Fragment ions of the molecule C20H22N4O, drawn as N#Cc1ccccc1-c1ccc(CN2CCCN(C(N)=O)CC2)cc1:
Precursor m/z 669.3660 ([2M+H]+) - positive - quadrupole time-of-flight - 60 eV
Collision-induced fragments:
Dominant [over 30%]	192.0807; 292.1805
Intermediate [5 to 30%]	290.1278
